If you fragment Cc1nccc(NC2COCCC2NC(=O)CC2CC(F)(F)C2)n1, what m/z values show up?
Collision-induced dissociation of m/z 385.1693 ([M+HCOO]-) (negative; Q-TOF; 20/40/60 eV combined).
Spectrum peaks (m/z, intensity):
- MAJOR (>30%): 339.164 [C16H21F2N4O2-]
- MODERATE (5-30%): 108.045 [C6H6NO-] / 108.056 [C5H6N3-] / 207.125 [C10H15N4O-] / 233.104 [C11H13N4O2-] / 257.140 [C14H17N4O-] / 299.151 [C16H19N4O2-] / 319.157 [C16H20FN4O2-]
- MINOR (<5%): 134.073 [C7H8N3-]
